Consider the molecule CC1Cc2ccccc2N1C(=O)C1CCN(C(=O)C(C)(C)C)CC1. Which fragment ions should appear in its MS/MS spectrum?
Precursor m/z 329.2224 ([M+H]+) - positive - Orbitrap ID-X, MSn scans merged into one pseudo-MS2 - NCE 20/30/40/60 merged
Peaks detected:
# ProductMz | Abundance | Ion
57.0697 | 999 | C4H9+
82.0650 | 129 | C5H8N+
84.0806 | 121 | C5H10N+
112.0755 | 181 | C6H10NO+
134.0964 | 89 | C9H12N+
196.1331 | 383 | C11H18NO2+
227.1544 | 167 | C15H19N2+
329.2220 | 880 | C20H29N2O2+
